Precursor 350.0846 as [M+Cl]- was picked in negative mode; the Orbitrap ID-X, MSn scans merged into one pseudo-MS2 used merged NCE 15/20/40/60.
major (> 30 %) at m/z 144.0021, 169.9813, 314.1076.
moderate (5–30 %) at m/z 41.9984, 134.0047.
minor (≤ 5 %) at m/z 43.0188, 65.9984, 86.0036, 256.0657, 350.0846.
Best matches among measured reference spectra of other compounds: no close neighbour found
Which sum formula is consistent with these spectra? C14H19ClFN3O2
Interpreted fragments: 314.1076 C14H18ClFN3O2-, 169.9813 C7H2ClFNO-, 144.0021 C6H4ClFN-, 134.0047 C7HFNO-, 41.9984 CNO-
Which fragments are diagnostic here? 41.9984 = cyanate
Sum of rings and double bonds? 6
Tentative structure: CC(O)CN1CCN(C(=O)Nc2cc(F)cc(Cl)c2)CC1
